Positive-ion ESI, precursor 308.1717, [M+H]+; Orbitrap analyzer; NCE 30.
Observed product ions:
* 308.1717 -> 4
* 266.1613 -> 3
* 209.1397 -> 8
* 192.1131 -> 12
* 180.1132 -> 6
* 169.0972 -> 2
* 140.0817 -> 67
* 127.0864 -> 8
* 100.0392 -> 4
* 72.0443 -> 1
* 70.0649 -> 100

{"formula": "C14H21N5O3", "smiles": "CC(=O)NCC(=O)N1CCC(Oc2ccc(N(C)C)nn2)C1"}
